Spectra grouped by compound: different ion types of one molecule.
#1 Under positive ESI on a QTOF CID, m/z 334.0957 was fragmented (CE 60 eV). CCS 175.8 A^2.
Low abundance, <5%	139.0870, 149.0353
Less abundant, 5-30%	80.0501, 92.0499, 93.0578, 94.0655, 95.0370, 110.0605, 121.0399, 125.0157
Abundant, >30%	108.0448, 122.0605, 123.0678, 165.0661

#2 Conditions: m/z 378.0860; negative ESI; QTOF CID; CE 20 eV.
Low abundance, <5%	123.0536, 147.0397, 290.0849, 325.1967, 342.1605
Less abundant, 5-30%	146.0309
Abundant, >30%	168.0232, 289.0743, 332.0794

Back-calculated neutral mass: 333.0884 from 334.0957 as [M+H]+; 333.0878 from 378.0860 as [M+HCOO]-.
formula	C16H16ClN3O3
fragments	from the [M+HCOO]- precursor, 332.0794 C16H15ClN3O3-; 289.0743 C15H14ClN2O2-
smiles	c1(CNC(=O)NC2COc3cccc(Cl)c32)cnccc1OC
name	3-(4-chloro-2,3-dihydro-1-benzofuran-3-yl)-1-[(4-methoxypyridin-3-yl)methyl]urea
